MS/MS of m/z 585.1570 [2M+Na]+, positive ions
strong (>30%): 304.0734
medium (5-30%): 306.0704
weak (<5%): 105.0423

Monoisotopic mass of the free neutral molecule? 281.0834
Proposed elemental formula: C12H15N3O3S
Elemental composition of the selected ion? C24H30N6NaO6S2+
Write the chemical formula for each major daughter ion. 105.0423 C4H6N2Na+
What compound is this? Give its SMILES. Cc1ccc(NS(=O)(=O)c2cn(C)cn2)c(C)c1O
Instrument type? Bruker timsTOF Pro 2
CE: 20/40/60 eV combined
CCS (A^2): 226.0
